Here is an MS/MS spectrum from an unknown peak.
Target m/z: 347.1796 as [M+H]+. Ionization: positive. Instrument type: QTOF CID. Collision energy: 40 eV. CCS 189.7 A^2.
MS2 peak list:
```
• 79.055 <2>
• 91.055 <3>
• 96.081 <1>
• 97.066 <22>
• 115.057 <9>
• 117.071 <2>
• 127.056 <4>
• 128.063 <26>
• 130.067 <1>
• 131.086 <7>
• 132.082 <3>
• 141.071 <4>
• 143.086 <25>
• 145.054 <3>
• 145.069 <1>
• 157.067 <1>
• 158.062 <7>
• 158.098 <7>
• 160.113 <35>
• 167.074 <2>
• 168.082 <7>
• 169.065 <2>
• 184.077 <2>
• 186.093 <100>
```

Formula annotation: C19H26N2O2S. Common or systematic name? N-{[4-(methylsulfanyl)oxan-4-yl]methyl}-5-phenyl-1,2,3,6-tetrahydropyridine-1-carboxamide. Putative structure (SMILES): CSC1(CNC(=O)N2CCC=C(c3ccccc3)C2)CCOCC1.
